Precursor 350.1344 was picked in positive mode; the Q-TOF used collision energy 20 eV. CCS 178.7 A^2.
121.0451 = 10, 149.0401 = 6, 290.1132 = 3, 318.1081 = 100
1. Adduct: [M+H]+
2. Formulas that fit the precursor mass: C19H24ClNOS (+1.2 ppm), C8H22F2N7O2PS (+2.8 ppm), C17H20FN3O2S (+3.1 ppm); 75 CHNOPSFCl formulas within 10 ppm
3. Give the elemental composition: C17H20FN3O2S
4. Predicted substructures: amide, methoxy, benzene ring, piperazine, thiazole, aryl fluoride
5. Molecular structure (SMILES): COC(C)(C(=O)N1CCN(c2nccs2)CC1)c1ccccc1F
6. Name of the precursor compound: 2-(2-fluorophenyl)-2-methoxy-1-[4-(1,3-thiazol-2-yl)piperazin-1-yl]propan-1-one
